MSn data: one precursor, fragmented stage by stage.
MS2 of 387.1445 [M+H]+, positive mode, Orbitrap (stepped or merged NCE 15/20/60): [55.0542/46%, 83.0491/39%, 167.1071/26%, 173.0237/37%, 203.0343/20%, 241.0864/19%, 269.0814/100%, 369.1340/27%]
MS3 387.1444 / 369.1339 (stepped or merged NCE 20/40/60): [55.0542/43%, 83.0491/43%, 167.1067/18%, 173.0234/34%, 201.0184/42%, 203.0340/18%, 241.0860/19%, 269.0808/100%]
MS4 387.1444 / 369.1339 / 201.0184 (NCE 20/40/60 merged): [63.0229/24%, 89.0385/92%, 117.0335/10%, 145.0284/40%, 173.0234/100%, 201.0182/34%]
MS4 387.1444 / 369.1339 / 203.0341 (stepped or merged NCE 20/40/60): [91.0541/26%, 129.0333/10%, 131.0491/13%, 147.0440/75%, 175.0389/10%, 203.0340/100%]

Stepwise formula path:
C21H23O7+, minus H2O gives C21H21O6+, minus C10H16O2 gives C11H5O4+
C21H23O7+, minus H2O gives C21H21O6+, minus C10H14O2 gives C11H7O4+
1. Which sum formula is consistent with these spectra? C21H22O7
2. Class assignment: Phenylpropanoids and polyketides > Coumarins and derivatives > Furanocoumarins
3. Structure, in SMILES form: CC=C(C)C(=O)OC(C)(C)C(O)COc1c2occc2cc2ccc(=O)oc12
